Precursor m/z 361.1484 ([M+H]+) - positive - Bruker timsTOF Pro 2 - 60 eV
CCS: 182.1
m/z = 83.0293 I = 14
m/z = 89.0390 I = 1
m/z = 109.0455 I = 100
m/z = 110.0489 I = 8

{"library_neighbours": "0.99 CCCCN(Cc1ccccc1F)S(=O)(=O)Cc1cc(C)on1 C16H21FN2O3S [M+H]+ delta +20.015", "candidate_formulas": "C20H22ClFN2O (+1.8 ppm), C14H26F2O6S (-1.9 ppm), C12H28N2O6S2 (+6.2 ppm); 85 CHNOPSFCl formulas within 10 ppm", "formula": "C20H22ClFN2O", "fragments": "109.0455 C7H6F+", "diagnostic_ions": "109.0455 = fluorobenzyl", "rdbe": "10", "groups": "amide; tertiary amine; benzene ring; aryl fluoride; aryl chloride", "smiles": "Cc1cc(C)c(NC(=O)CN(Cc2ccc(F)cc2)C2CC2)c(Cl)c1"}
